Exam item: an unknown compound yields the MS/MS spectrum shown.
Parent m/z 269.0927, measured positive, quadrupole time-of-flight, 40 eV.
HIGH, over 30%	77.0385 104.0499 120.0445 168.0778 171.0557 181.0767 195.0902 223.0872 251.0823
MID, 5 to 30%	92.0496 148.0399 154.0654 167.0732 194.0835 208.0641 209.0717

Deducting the [M+H]+ adduct from the precursor gives 269.0927 - 1.0073 = 268.0854 Da.
Note: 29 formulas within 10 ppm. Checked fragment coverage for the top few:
C15H12N2O3 +2.4 ppm, 100%
C9H13N6O2P +6.2 ppm, 87%
C8H9FN8O2 +8.1 ppm, 87%
Final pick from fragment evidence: C15H12N2O3, at +2.4 ppm, RDBE 11.
Interpretation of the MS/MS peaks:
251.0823 C15H11N2O2+, loss of water (H2O)
223.0872 C14H11N2O+, loss of formic acid (or H2O + CO) (CH2O2)
209.0717 C13H9N2O+, loss of C2H4O2
208.0641 C13H8N2O+, loss of C2H5O2
181.0767 C12H9N2+, loss of C3H4O3
171.0557 C10H7N2O+, loss of C5H6O2
77.0385 C6H5+, loss of C9H8N2O3; phenyl
Confirmed: Cc1ccc(-c2nn(-c3ccccc3)cc2C(=O)O)o1 (C15H12N2O3).
